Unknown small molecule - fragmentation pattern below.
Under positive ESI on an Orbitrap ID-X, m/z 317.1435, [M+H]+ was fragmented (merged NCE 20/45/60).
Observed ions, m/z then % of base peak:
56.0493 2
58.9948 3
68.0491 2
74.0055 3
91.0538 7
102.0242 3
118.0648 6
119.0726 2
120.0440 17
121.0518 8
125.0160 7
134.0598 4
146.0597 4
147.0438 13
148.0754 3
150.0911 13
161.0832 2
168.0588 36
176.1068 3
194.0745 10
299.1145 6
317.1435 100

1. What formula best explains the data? C16H20N4OS
2. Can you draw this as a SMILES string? COc1ccccc1N1CCN(c2nnc(C3CC3)s2)CC1
3. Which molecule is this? 1-(5-cyclopropyl-1,3,4-thiadiazol-2-yl)-4-(2-methoxyphenyl)piperazine
